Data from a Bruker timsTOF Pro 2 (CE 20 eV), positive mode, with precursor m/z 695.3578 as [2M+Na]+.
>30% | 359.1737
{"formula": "C21H24N2O2", "fragments": "359.1737 C21H24N2NaO2+"}
